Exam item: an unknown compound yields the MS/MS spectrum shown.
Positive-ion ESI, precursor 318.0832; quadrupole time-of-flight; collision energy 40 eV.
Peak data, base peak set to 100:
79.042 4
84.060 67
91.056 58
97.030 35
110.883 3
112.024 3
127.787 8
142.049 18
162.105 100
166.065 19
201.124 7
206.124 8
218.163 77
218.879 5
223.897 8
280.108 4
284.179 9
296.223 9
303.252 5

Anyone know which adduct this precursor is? [M+H]+
Uncharged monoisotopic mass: 317.0756
Ion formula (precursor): C13H20NO4S2+
Product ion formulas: 97.030 C5H5O2+; 79.042 C5H5N+
Interpret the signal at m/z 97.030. C5H5O2+
Loss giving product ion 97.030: C8H15NO2S2
Q: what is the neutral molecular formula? C13H19NO4S2
rdbe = 5
Moieties: carboxylic acid; sulfonamide; thiophene
Candidate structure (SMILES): C=CCC(NS(=O)(=O)c1ccc(C(C)(C)C)s1)C(=O)O
